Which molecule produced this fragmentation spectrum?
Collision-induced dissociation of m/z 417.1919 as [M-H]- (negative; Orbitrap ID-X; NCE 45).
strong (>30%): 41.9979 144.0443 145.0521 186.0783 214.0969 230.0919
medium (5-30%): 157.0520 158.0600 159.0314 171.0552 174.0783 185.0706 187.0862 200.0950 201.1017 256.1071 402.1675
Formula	C24H26N4O3
Smiles	COc1ccc(-c2n[nH]c(C)c2CC(=O)NCCc2c[nH]c3ccc(OC)cc23)cc1
